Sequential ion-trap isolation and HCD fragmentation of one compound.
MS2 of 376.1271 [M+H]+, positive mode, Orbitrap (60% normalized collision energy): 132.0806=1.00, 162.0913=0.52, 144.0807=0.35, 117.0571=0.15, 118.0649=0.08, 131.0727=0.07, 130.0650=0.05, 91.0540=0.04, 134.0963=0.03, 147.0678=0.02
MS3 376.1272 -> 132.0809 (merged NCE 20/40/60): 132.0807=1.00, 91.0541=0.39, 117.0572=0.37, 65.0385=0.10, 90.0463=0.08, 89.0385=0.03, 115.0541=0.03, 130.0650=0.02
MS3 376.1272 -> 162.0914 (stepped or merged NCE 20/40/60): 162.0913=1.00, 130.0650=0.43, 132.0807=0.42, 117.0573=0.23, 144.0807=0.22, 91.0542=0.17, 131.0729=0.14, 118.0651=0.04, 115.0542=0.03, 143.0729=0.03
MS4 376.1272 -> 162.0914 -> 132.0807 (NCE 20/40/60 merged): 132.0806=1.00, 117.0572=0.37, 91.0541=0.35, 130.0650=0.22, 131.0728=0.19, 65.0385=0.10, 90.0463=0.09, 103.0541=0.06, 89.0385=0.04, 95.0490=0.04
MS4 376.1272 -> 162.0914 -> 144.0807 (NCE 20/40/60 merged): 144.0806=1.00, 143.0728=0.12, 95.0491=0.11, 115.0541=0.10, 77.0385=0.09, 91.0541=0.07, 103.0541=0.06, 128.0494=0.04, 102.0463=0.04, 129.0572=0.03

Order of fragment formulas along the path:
C19H17F3N3O2+ -(C10H7F3N2O2)-> C9H10N+
C19H17F3N3O2+ -(C9H5F3N2O)-> C10H12NO+ -(CH2O)-> C9H10N+
C19H17F3N3O2+ -(C9H5F3N2O)-> C10H12NO+ -(H2O)-> C10H10N+
Question: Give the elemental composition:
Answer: C19H16F3N3O2
Question: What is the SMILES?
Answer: OCC1CN(Cc2nc(-c3cccc(C(F)(F)F)c3)no2)c2ccccc21
